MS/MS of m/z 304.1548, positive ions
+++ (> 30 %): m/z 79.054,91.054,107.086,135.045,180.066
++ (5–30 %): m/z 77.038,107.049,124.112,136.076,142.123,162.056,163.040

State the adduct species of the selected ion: [M+H]+. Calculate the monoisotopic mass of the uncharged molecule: 303.1471. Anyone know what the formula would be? C17H21NO4. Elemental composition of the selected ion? C17H22NO4+. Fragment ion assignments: 180.066 C9H10NO3+; 135.045 C8H7O2+; 107.086 C8H11+; 91.054 C7H7+; 79.054 C6H7+. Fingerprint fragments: 91.054 = benzyl/tropylium; 77.038 = phenyl. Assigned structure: O=C(Cc1ccc(C(=O)O)cc1)NC1CC2CCC(C1)C2O. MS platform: Bruker timsTOF Pro 2. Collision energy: 40 eV. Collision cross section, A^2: 176.0.
